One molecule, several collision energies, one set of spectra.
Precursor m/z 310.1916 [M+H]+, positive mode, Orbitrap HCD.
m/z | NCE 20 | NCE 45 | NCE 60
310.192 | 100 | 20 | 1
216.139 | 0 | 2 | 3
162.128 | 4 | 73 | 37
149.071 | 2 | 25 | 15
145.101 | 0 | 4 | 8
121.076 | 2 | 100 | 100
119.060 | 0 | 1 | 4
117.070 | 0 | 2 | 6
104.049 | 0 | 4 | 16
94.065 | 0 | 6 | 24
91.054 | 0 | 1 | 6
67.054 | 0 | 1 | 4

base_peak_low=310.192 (C19H24N3O+); base_peak_high=121.076 (C7H9N2+)
- What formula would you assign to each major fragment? 162.128 C11H16N+, 149.071 C8H9N2O+, 121.076 C7H9N2+, 104.049 C7H6N+, 94.065 C6H8N+
- Empirical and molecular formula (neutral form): C19H23N3O
- What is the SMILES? O=C(C1CCc2nc[nH]c2C1)N1CCC(Cc2ccccc2)C1
